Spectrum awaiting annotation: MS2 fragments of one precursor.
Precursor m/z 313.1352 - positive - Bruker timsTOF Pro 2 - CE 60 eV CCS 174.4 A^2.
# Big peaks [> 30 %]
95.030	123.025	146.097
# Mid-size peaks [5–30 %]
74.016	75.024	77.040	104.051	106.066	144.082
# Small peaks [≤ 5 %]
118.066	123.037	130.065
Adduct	[M+H]+
Formula	C18H17FN2O2
Smiles	c1ccc(F)cc1C(=O)NC1CCCN(c2ccccc2)C1=O
